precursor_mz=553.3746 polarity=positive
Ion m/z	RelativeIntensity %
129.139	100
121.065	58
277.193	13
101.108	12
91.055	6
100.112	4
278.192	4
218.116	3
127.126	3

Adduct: [2M+H]+
Formula: C16H24N2O2
Fragments: 129.139 C7H17N2+; 121.065 C8H9O+; 101.108 C5H13N2+; 100.112 C6H14N+; 91.055 C7H7+
Groups: amide; methoxy; secondary amine; benzene ring; pyrrolidine
Name: 2-(2-methoxyphenyl)-N-propyl-N-(pyrrolidin-3-yl)acetamide
Smiles: C(C(=O)N(CCC)C1CCNC1)c1ccccc1OC
Instrument: Bruker timsTOF Pro 2
Collision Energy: 60 eV
Ccs: 237.3
